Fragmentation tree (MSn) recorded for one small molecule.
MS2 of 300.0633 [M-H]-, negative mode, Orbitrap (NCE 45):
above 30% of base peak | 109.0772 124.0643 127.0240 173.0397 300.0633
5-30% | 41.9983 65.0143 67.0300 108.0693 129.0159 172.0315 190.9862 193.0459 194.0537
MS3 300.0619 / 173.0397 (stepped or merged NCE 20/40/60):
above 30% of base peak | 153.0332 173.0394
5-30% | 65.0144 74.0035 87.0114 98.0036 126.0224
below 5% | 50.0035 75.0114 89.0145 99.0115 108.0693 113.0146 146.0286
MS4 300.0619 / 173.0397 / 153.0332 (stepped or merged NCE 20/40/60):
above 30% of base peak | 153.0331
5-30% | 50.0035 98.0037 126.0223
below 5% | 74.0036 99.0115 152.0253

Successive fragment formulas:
C12H12F2N3O2S-, minus C6H3F2N gives C6H9N2O2S-
Question: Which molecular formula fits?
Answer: C12H13F2N3O2S
Question: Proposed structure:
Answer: Fc1cc(NS(=O)(=O)c2cn(C(C)C)cn2)ccc1F
